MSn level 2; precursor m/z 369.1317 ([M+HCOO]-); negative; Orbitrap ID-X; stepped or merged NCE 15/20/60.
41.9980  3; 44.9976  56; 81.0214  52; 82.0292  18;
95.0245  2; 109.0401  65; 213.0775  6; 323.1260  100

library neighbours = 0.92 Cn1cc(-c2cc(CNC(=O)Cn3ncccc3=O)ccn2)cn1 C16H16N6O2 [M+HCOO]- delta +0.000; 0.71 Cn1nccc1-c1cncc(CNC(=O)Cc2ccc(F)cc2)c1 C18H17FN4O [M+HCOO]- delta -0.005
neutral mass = 324.1335
formula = C16H16N6O2
precursor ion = C17H17N6O4-
fragments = 323.1260 C16H15N6O2-; 213.0775 C11H9N4O-; 109.0401 C5H5N2O-
groups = amide; pyridine; pyrazole
smiles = Cn1nccc1-c1cncc(CNC(=O)Cn2ncccc2=O)c1
